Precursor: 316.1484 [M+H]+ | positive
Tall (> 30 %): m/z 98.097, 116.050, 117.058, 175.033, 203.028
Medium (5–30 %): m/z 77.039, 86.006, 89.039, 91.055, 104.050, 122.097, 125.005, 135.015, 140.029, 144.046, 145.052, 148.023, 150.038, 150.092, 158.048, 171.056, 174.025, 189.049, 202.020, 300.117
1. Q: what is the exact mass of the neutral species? 315.1405
2. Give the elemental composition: C17H21N3OS
3. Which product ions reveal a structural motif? 77.039 = phenyl
4. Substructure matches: amide; thioether; benzene ring; imidazole
5. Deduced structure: S(C)c1ncc(C(=O)N2CCCCCC2)n1-c1ccccc1
6. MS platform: Bruker timsTOF Pro 2
7. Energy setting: 60 eV
8. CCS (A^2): 172.9
